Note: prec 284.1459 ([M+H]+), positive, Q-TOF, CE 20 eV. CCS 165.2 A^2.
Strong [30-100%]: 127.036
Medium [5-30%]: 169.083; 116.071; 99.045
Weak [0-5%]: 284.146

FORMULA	C15H19F2NO2
FRAGMENTS	169.083 C10H11F2+; 127.036 C7H5F2+; 116.071 C5H10NO2+; 99.045 C5H7O2+
SMILES	CCCC(NC(=O)C1CCOC1)c1ccc(F)cc1F
